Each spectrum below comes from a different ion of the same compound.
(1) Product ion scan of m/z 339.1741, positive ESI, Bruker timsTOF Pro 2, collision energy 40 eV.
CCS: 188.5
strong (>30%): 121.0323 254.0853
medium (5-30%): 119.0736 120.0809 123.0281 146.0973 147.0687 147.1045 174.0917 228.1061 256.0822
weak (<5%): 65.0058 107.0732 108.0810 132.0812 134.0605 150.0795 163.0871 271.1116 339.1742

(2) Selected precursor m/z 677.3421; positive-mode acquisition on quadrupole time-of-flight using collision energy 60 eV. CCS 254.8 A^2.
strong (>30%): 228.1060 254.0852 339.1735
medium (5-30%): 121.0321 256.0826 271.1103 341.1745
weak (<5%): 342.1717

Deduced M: 338.1668 from 339.1741 as [M+H]+, 338.1674 from 677.3421 as [2M+H]+.
formula	C17H26N2O3S
fragments	from the [M+H]+ precursor, 254.0853 C12H16NO3S+; 174.0917 C11H12NO+; 147.1045 C10H13N+; 146.0973 C10H12N+; 121.0323 C4H9O2S+
smiles	Cc1cc(C(=O)NC2CCCC2)ccc1NCCCS(C)(=O)=O
